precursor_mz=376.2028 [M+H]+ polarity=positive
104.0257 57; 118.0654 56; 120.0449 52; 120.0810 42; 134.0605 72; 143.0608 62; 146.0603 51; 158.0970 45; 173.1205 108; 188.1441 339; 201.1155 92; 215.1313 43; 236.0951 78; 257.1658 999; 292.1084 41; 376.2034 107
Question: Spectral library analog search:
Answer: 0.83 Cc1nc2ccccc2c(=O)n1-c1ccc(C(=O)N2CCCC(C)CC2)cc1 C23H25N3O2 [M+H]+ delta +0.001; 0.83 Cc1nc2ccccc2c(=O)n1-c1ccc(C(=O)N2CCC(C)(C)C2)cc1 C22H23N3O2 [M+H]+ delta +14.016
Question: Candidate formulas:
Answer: C12H28ClF2N7O2 (-1.6 ppm), C23H25N3O2 (+2.3 ppm), C16H30N3O5P (+8.6 ppm), C19H21N9 (+9.4 ppm); 60 CHNOPSFCl formulas within 10 ppm
Question: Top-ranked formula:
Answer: C23H25N3O2
Question: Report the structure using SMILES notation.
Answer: Cc1nc2ccccc2c(=O)n1-c1ccc(C(=O)N2CCCC(C)(C)C2)cc1
Question: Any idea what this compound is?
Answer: 3-[4-(3,3-dimethylpiperidine-1-carbonyl)phenyl]-2-methyl-3,4-dihydroquinazolin-4-one
Question: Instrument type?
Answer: Bruker timsTOF Pro 2
Question: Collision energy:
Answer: 60 eV
Question: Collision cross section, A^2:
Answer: 202.5
